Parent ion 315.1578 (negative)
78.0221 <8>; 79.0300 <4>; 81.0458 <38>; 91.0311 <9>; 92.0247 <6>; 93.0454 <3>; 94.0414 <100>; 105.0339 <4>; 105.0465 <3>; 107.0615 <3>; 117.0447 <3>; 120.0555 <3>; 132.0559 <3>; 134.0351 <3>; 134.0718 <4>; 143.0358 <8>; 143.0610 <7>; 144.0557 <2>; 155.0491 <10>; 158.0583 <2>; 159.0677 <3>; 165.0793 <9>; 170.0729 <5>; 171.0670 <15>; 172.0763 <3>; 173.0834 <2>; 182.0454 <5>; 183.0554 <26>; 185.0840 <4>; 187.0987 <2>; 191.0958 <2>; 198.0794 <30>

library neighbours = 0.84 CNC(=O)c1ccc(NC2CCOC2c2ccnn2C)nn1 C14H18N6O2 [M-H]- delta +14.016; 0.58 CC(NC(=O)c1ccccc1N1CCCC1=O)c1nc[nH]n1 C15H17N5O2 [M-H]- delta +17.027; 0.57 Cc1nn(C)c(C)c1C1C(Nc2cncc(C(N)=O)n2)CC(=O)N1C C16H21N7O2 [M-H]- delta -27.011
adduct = [M-H]-
formula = C15H20N6O2
smiles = CCNC(=O)c1ccc(NC2CCOC2c2ccnn2C)nn1
instrument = Bruker timsTOF Pro 2
collision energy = 60 eV
ccs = 179.8
